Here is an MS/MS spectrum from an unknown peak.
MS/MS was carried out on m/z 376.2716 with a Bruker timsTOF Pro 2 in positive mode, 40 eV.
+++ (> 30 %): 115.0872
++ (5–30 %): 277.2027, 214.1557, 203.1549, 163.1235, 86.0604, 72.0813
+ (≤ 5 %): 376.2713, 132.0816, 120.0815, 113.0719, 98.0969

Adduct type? [M+H]+. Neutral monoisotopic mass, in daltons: 375.2634. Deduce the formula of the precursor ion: C20H34N5O2+. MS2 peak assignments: 277.2027 C15H25N4O+; 214.1557 C10H20N3O2+; 203.1549 C13H19N2+; 163.1235 C10H15N2+; 115.0872 C5H11N2O+. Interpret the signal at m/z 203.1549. C13H19N2+. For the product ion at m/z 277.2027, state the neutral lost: C5H9NO. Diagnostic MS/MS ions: 72.0813 = valine immonium. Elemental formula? C20H33N5O2. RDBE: 7. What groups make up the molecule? amide; primary amine; tertiary amine; aniline nitrogen; benzene ring; piperazine. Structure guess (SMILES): CC(C)C(N)C(=O)NCC(=O)NCC(C)N1CCN(c2ccccc2)CC1.
